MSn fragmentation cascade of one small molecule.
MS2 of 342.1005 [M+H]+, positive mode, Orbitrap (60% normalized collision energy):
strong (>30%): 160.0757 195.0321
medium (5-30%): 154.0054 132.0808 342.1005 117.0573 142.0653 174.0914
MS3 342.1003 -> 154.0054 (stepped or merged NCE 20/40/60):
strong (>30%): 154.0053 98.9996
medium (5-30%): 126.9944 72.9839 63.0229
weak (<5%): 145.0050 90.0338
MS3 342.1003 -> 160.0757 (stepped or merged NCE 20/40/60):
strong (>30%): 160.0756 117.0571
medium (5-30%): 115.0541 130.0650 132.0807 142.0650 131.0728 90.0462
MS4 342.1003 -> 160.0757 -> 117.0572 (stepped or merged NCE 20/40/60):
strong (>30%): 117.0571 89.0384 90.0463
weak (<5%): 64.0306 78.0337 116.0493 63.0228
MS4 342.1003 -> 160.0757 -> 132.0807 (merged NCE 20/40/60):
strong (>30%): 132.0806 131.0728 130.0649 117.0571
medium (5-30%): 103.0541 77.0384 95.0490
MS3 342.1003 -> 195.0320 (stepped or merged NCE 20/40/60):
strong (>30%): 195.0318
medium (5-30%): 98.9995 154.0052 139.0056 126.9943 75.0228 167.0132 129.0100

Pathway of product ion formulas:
C18H17ClN3O2+ -(C11H12N2O)-> C7H5ClNO+
C18H17ClN3O2+ -(C8H7ClN2O)-> C10H10NO+ -(C2H3O)-> C8H7N+
C18H17ClN3O2+ -(C8H7ClN2O)-> C10H10NO+ -(CO)-> C9H10N+
C18H17ClN3O2+ -(C9H9NO)-> C9H8ClN2O+
{"formula": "C18H16ClN3O2", "name": "11-(6-chloro-1,3-benzoxazol-2-yl)-7,11-diazatricyclo[7.3.1.0^{2,7}]trideca-2,4-dien-6-one", "smiles": "c1(=O)cccc2n1CC1CC2CN(c2nc3ccc(Cl)cc3o2)C1"}
